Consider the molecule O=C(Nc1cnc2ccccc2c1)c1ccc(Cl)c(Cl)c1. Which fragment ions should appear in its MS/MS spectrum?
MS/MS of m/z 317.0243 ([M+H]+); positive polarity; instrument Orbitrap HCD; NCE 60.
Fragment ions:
strong (>30%): 172.9555 [C7H3Cl2O+] 171.0553 [C10H7N2O+] 146.0599 145.0759 [C9H9N2+] 144.0681 [C9H8N2+] 117.0572
medium (5-30%): 317.0243 [C16H11Cl2N2O+] 118.0650 91.0541
weak (<5%): 262.0183 227.0496 171.9716 [C7H4Cl2N+] 162.9711 143.0603 [C9H7N2+] 128.0494 [C9H6N+] 116.0494
